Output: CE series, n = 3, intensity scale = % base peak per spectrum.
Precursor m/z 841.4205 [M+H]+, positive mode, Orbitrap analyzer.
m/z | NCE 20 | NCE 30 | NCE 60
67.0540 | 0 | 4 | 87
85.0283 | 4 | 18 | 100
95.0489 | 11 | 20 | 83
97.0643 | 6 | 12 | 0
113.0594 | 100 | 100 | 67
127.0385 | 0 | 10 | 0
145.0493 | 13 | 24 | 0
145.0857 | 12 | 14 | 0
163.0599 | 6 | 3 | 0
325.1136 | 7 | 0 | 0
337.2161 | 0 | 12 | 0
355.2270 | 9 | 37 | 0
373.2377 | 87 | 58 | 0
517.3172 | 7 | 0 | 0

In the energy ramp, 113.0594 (C6H9O2+) starts as the base peak and 85.0283 (C4H5O2+) ends as it.
{"formula": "C42H64O17", "np_class": "Terpenoids; Steroids", "smiles": "COC1CC(OC2CCC3(C)C(CCC45CCC(C6=CC(=O)OC6)C(C)(CCC43)C5=O)C2)OC(C)C1OC1OC(COC2OC(CO)C(O)C(O)C2O)C(O)C(O)C1O", "main_genus": "Nerium"}
